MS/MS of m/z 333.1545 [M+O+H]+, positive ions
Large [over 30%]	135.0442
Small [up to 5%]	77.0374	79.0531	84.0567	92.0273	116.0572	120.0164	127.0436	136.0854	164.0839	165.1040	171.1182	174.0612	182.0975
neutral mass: 316.1535
candidate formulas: C16H20N4O3 (-3.9 ppm), C12H24N6S2 (+6.1 ppm), C13H27ClF2N2S (-9.0 ppm), C15H25ClN2O3 (-9.7 ppm); 39 CHNOPSFCl formulas within 10 ppm
formula: C16H20N4O3
groups: amide, methoxy, benzene ring
smiles: COc1ccccc1C(=O)NCC1CCC(c2nc(C)n[nH]2)O1
instrument: Bruker timsTOF Pro 2
collision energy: 40 eV
ccs: 177.4
